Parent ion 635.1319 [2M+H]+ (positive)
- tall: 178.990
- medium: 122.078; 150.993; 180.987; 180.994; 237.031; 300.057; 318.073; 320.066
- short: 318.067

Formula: C14H14ClF2NO3
Smiles: CC(O)CN(CC(F)F)C(=O)c1ccc(Cl)c2occc12
Name: 7-chloro-N-(2,2-difluoroethyl)-N-(2-hydroxypropyl)-1-benzofuran-4-carboxamide
Instrument: Bruker timsTOF Pro 2
Collision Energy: 40 eV
Ccs: 225.1
